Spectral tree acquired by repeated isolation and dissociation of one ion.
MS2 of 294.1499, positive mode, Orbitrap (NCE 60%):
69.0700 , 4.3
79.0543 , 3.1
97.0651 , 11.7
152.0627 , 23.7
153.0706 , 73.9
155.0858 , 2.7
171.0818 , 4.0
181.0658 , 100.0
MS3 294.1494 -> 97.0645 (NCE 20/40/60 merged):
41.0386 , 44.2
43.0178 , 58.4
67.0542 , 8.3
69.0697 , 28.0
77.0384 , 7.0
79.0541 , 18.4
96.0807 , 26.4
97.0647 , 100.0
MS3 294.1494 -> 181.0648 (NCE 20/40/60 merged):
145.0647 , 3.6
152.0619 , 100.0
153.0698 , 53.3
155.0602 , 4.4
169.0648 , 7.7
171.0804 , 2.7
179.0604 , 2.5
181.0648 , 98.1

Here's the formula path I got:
C19H20NO2+ -(C13H11NO)-> C6H9O+
C19H20NO2+ -(C6H11NO)-> C13H9O+
Determine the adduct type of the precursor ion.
[M+H-H2O]+
What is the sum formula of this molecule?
C19H21NO3
Proposed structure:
C(=O)(NCC1(O)CCOCC1)c1ccc(-c2ccccc2)cc1
